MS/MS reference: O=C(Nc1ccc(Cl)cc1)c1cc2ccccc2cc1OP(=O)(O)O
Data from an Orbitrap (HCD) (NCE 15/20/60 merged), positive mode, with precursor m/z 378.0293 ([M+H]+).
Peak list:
93.057:123 115.054:264 128.026:999 143.049:68 145.065:73 161.060:28 171.044:421 189.010:101 189.055:253 197.036:54 207.021:72 251.011:936
